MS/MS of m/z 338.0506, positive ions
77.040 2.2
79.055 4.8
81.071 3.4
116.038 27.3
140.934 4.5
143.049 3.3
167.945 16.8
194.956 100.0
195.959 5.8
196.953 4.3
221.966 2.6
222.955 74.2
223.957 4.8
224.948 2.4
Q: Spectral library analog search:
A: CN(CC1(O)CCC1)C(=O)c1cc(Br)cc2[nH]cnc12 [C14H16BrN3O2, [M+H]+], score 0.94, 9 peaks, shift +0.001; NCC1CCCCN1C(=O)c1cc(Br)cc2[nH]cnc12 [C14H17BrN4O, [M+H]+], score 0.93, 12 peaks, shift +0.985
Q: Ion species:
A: [M+H]+
Q: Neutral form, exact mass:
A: 337.0426
Q: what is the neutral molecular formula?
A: C14H16BrN3O2
Q: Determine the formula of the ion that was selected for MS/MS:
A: C14H17BrN3O2+
Q: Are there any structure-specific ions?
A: 77.040 = phenyl
Q: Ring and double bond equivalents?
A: 8
Q: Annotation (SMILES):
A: C(=O)(NCC1(CCO)CC1)c1cc(Br)cc2[nH]cnc12
Q: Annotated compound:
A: 6-bromo-N-{[1-(2-hydroxyethyl)cyclopropyl]methyl}-1H-1,3-benzodiazole-4-carboxamide
Q: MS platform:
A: Bruker timsTOF Pro 2
Q: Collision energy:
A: 60 eV
Q: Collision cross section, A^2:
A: 168.8
